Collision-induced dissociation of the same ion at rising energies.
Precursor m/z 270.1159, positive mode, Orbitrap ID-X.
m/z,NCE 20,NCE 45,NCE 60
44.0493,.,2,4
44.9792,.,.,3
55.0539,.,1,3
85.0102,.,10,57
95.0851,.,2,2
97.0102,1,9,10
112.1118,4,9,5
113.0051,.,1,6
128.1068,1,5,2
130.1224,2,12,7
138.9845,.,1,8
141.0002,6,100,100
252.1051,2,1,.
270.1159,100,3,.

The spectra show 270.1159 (C13H20NO3S+) as the strongest signal at low energy, with 141.0002 (C6H5O2S+) taking its place at high energy.
Adduct:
[M+H]+
Molecular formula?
C13H19NO3S
Report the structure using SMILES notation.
O=C(O)c1sccc1CN1CCCCCC1CO
